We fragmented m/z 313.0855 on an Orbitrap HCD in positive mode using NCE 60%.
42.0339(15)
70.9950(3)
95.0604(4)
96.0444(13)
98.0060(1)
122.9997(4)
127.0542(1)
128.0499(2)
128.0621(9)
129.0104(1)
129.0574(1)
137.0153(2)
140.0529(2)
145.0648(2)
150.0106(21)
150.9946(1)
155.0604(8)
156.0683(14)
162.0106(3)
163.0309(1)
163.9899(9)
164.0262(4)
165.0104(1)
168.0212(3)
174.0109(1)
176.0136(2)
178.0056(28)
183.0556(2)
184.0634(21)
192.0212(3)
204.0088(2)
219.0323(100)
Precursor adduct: [M+H]+
Molecular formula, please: C16H13ClN4O
Which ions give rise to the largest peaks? 219.0323 C11H8ClN2O+, 156.0683 C10H8N2+, 155.0604 C10H7N2+
Proposed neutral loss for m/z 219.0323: C5H6N2
What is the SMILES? Cn1cc(C(=O)Nc2ccncc2)c(-c2ccccc2Cl)n1
